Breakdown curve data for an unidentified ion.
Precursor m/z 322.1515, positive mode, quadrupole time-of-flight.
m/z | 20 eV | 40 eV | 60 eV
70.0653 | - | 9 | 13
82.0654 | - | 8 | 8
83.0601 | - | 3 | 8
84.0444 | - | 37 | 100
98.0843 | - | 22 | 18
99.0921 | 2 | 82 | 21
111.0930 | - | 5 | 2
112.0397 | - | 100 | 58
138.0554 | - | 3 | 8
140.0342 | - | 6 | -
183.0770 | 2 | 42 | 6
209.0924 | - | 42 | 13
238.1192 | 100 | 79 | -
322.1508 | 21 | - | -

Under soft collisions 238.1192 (C11H16N3O3+) leads; under hard collisions 84.0444 (C4H6NO+) leads.
Q: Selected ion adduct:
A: [M+H]+
Q: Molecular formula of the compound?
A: C14H19N5O4
Q: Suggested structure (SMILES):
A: Cc1nc(CN2CCN(C(=O)CN3C(=O)CCC3=O)CC2)no1
Q: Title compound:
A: 1-(2-{4-[(5-methyl-1,2,4-oxadiazol-3-yl)methyl]piperazin-1-yl}-2-oxoethyl)pyrrolidine-2,5-dione
